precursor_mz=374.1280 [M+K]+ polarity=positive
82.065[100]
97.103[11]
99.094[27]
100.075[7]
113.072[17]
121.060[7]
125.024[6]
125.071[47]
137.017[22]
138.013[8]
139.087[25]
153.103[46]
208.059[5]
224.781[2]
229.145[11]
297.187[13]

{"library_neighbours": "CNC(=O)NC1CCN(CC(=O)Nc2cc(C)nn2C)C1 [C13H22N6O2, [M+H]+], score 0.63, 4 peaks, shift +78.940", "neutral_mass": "335.1645", "formula": "C17H22FN3O3", "smiles": "C1CC(NC(=O)c2c(O)cccc2F)CCN1C1CCN(C)C1=O", "name": "2-fluoro-6-hydroxy-N-[1-(1-methyl-2-oxopyrrolidin-3-yl)piperidin-4-yl]benzamide", "instrument": "Bruker timsTOF Pro 2", "collision_energy": "40 eV", "ccs": "186.6"}
